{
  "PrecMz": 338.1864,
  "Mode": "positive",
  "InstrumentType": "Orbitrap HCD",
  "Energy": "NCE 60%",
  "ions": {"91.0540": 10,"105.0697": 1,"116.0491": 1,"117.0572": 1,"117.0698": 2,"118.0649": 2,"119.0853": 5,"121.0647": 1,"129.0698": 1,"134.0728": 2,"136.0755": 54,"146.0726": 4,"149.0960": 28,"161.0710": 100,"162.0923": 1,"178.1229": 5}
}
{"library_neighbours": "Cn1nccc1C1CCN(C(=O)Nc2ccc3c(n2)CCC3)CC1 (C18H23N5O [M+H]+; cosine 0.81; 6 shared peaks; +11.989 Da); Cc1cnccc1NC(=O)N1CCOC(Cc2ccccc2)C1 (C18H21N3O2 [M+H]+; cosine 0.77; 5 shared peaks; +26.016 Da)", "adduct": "[M+H]+", "neutral_mass": "337.1790", "formula": "C20H23N3O2", "diagnostic_ions": "91.0540 = benzyl/tropylium", "rdbe": "11", "smiles": "COc1ccc2c(c1)CCN(C(=O)Nc1ccc3c(n1)CCC3)CC2"}
